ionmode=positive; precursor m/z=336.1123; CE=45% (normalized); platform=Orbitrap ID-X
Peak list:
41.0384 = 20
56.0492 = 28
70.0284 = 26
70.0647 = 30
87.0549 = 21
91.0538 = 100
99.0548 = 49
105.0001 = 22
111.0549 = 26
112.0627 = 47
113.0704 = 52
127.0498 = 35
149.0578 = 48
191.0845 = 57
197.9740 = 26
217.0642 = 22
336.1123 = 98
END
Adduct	[M+H]+
Formula	C14H17N5O3S
Smiles	O=C(c1ccc2nccn2n1)N1CCN(S(=O)(=O)C2CC2)CC1
